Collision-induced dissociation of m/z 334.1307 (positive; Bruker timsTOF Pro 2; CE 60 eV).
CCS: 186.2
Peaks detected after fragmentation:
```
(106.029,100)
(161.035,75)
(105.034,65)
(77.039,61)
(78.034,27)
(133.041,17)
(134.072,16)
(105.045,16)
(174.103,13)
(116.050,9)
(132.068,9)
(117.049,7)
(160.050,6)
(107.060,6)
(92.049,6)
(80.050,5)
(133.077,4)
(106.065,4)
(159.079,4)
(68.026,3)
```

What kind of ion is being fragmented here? [M+H]+. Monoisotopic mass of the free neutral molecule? 333.1226. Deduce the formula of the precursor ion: C18H16N5O2+. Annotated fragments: 174.103 C10H12N3+, 161.035 C8H5N2O2+, 160.050 C8H6N3O+, 134.072 C7H8N3+, 133.041 C7H5N2O+, 105.045 C6H5N2+, 105.034 C7H5O+, 77.039 C6H5+. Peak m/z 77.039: C6H5+. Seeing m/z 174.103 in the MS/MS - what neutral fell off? C8H4N2O2. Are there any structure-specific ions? 77.039 = phenyl. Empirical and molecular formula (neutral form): C18H15N5O2. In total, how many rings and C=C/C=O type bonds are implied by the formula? 14. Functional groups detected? amide, benzene ring, furan, pyrazole. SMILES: Cc1ccn(-c2cccc(NC(=O)c3cc(-c4ccco4)[nH]n3)c2)n1.
